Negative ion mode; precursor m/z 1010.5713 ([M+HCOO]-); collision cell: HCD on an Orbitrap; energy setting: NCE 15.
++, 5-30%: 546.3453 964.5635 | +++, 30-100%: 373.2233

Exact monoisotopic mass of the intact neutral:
965.5725
So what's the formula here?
C52H79N5O12
Any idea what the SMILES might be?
COC1CC2CCC(C)C(O)(O2)C(=O)C(=O)N2CCCCC2C(=O)OC(C(C)CC2CCC(n3cnnn3)C(OC)C2)CC(=O)C(C)C=C(C)C(O)C(OC)C(=O)C(C)CC(C)C=CC=CC=C1C
Structure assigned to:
Zotarolimus
